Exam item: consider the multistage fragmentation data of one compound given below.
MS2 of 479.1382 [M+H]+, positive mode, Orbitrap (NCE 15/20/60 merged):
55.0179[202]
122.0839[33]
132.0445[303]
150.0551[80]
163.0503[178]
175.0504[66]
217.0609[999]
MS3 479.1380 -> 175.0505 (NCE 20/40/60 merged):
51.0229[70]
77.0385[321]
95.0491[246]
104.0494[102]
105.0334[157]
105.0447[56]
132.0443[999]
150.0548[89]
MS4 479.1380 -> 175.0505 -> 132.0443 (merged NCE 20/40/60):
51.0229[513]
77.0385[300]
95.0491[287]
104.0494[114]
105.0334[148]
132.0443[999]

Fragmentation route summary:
C24H23N4O5S+ -(C15H16N2O3S)-> C9H7N2O2+ -(CHNO)-> C8H6NO+
FORMULA	C24H22N4O5S
SMILES	Cc1ccc(NC(=O)CCn2c(=O)[nH]c(=O)c3ccccc32)cc1NS(=O)(=O)c1ccccc1
